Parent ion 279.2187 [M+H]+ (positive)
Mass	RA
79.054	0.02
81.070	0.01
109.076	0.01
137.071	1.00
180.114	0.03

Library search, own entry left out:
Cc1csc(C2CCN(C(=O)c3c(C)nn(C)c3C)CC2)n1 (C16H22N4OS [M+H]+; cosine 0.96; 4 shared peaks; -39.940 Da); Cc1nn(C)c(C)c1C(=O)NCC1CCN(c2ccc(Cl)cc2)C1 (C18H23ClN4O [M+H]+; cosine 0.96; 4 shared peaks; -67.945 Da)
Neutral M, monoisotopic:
278.2107
Write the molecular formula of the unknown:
C15H26N4O
Peak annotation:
137.071 C7H9N2O+
Calculate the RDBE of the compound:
5
Please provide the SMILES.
Cc1nn(C)c(C)c1C(=O)NCCN1CCCCC1C
Instrument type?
Bruker timsTOF Pro 2
CE:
60 eV
Collision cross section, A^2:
168.7
